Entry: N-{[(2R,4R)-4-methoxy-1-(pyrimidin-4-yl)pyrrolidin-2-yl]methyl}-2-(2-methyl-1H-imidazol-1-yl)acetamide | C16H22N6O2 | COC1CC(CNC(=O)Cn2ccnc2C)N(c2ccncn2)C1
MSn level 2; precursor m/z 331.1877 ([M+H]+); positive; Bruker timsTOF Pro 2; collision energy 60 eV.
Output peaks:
**++ (5-30%)** 134.0721 108.0567 83.0611
**+++ (above 30% of base peak)** 192.1138 160.0873 123.0561 120.0568 95.0610
Ion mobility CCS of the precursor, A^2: 177.2
